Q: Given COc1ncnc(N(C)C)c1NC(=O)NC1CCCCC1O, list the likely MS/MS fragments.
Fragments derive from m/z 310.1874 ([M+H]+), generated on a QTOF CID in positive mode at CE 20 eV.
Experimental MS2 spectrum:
m/z (Th)	116.1074	154.0854	169.1088	195.0883	310.1878
norm. int.	46	54	999	578	361
label	C6H14NO+	-	C7H13N4O+	C8H11N4O2+	C14H24N5O3+
CCS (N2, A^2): 173.2
